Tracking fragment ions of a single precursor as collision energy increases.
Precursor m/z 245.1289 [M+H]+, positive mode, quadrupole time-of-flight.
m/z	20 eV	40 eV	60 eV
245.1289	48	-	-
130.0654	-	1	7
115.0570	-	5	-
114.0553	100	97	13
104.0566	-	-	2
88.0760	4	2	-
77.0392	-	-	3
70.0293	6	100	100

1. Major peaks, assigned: 70.0293 C3H4NO+
2. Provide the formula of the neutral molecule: C14H16N2O2
3. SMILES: COc1ccc2c(c1)CCN2C(=O)C(C)(C)C#N
